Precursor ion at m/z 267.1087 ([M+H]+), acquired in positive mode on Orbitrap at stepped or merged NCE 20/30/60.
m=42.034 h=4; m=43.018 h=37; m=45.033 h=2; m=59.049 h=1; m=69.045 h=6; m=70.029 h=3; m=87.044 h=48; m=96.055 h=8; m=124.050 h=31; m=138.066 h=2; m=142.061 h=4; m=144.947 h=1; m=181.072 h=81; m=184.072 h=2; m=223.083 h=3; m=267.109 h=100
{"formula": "C11H14N4O4", "fragments": "223.083 C9H11N4O3+; 181.072 C7H9N4O2+; 87.044 C4H7O2+; 43.018 C2H3O+", "name": "Doxofylline", "smiles": "Cn1c(=O)c2c(ncn2CC2OCCO2)n(C)c1=O"}
